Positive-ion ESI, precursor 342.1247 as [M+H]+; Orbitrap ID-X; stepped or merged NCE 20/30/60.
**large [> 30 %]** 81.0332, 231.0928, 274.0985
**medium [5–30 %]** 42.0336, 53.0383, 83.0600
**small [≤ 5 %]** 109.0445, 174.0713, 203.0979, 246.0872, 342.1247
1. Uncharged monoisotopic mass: 341.1176
2. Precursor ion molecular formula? C18H17FN3O3+
3. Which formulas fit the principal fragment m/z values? 274.0985 C14H13FN3O2+; 231.0928 C13H12FN2O+; 81.0332 C5H5O+
4. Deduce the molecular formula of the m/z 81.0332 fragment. C5H5O+
5. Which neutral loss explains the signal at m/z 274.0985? C4H4O
6. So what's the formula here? C18H16FN3O3
7. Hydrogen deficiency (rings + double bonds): 12
8. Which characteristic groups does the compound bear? lactam; urea; benzene ring; furan; aryl fluoride
9. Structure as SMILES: CN1C(=O)NC(c2ccc(F)cc2)C2=C1CN(Cc1ccco1)C2=O
